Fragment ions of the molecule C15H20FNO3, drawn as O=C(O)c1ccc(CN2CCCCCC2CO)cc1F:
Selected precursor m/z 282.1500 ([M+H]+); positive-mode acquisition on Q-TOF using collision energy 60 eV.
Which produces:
77.0389=31 <C6H5+>
83.0296=2
98.0970=11 <C6H12N+>
105.0340=22 <C7H5O+>
109.0456=6 <C7H6F+>
125.0402=100 <C7H6FO+>
153.0358=13 <C8H6FO2+>
Ion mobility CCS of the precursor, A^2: 167.0
